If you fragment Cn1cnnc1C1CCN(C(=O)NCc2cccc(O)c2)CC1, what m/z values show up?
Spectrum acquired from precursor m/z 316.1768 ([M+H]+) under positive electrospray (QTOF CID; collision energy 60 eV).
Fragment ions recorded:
107.050 / 0.28 | 108.056 / 0.34 | 122.072 / 1.00 | 123.079 / 0.56 | 134.072 / 0.34 | 136.087 / 0.29 | 150.103 / 0.83 | 193.109 / 0.37
